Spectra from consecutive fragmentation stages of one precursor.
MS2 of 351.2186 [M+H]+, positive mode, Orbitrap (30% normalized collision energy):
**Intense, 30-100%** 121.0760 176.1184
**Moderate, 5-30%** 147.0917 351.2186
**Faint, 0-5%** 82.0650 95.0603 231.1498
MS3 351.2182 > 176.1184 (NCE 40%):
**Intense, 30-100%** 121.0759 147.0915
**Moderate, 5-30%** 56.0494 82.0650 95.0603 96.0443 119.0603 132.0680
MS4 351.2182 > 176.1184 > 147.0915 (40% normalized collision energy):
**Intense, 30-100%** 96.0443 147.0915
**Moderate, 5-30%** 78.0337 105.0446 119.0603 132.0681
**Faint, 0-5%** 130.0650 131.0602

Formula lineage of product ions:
C21H27N4O+ -(C11H13NO)-> C10H14N3+ -(CH3N)-> C9H11N2+
State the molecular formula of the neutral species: C21H26N4O. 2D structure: O=C(CN1CCN(c2ccccn2)CC1)N1CC(Cc2ccccc2)C1.
